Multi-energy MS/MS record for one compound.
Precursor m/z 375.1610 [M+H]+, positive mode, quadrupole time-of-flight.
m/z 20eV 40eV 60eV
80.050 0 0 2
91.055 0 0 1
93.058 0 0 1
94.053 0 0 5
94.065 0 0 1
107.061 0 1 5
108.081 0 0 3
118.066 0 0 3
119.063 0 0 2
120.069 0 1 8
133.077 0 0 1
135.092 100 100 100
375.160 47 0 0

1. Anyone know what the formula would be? C17H22N6O2S
2. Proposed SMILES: Cc1nn(C)c2ncc(S(=O)(=O)N(C)Cc3cn4c(n3)CCCC4)cc12
